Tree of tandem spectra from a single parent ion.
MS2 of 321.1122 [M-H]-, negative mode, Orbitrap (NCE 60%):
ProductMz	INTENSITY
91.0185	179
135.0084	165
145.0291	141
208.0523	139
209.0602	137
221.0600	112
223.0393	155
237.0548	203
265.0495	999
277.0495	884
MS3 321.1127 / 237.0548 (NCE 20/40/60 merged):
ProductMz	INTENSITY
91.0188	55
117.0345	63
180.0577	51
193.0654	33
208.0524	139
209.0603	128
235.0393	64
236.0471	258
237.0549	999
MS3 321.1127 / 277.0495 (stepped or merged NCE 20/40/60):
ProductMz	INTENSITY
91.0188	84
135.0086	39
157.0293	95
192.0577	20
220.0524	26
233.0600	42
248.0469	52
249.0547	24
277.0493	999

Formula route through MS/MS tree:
C20H17O4-, minus C5H8O gives C15H9O3-
C20H17O4-, minus C3H8 gives C17H9O4-
FORMULA	C20H18O4
CLASS	Phenylpropanoids and polyketides > Isoflavonoids > Isoflav-2-enes
NAME	Neobavaisoflavone
SMILES	CC(C)=CCc1cc(-c2coc3cc(O)ccc3c2=O)ccc1O
MAIN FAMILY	Fabaceae
